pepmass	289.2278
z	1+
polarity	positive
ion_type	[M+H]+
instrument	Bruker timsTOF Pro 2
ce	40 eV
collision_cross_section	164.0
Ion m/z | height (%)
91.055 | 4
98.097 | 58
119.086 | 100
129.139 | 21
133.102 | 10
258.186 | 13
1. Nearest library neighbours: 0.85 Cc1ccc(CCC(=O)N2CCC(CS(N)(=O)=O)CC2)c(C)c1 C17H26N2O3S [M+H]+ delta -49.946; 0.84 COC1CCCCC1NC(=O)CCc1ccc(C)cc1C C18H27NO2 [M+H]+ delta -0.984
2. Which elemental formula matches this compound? C18H28N2O
3. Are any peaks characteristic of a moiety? 91.055 = benzyl/tropylium
4. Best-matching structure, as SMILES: CNCC1CCCN(C(=O)CCc2ccc(C)cc2C)C1
5. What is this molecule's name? 3-(2,4-dimethylphenyl)-1-{3-[(methylamino)methyl]piperidin-1-yl}propan-1-one
